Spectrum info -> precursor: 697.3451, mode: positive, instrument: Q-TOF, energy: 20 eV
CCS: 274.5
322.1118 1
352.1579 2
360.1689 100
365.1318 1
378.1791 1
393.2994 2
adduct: [2M+Na]+
formula: C20H23N3O2
